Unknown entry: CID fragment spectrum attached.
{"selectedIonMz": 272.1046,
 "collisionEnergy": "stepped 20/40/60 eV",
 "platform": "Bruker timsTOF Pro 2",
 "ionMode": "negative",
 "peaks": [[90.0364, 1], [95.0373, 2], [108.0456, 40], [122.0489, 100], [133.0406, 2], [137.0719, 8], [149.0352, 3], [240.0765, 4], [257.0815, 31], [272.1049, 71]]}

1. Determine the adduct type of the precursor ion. [M-H]-
2. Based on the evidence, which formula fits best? C14H15N3O3
3. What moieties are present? amide; methoxy; pyridine
4. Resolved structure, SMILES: COc1ccc(C)nc1NC(=O)c1ccc(C)[nH]c1=O
